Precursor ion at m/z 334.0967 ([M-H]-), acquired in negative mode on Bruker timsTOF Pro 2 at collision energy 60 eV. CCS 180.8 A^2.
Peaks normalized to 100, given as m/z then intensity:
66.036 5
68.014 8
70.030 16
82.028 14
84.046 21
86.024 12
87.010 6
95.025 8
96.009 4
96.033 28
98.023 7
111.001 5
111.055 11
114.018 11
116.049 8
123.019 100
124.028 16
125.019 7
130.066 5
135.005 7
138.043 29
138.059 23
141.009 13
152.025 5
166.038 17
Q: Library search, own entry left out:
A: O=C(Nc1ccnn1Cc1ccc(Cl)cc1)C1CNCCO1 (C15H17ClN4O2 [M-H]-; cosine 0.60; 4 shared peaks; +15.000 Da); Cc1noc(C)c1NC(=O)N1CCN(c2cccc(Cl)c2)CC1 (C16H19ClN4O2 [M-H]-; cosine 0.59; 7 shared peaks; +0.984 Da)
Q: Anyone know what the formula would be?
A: C16H18ClN3O3
Q: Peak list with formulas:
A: 123.019 C5H3N2O2-; 116.049 C8H6N-; 111.055 C5H7N2O-; 86.024 C3H4NO2-; 84.046 C4H6NO-; 82.028 C4H4NO-; 70.030 C3H4NO-; 68.014 C3H2NO-
Q: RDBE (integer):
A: 9
Q: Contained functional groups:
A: urea, benzene ring, morpholine, aryl chloride
Q: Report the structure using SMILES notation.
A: Cc1noc(C)c1NC(=O)N1CCOC(c2ccccc2Cl)C1
